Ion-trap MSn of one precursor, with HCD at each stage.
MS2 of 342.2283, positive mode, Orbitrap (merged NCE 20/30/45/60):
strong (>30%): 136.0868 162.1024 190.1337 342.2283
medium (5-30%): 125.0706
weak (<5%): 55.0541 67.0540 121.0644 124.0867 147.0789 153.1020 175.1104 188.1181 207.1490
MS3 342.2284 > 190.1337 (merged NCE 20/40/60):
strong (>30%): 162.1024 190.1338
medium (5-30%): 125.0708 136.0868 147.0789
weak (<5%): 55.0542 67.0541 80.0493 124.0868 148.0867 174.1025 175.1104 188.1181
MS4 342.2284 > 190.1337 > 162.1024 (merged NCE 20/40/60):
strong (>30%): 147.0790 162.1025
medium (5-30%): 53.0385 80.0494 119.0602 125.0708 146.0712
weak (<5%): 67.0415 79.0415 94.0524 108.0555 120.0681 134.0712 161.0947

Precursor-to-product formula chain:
C19H28N5O+ -(C8H12N2O)-> C11H16N3+ -(C2H4)-> C9H12N3+
What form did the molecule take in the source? [M+H]+
Elemental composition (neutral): C19H27N5O
Proposed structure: CCc1cnc(N2CCC(COc3ccc(C(C)(C)C)nn3)C2)nc1
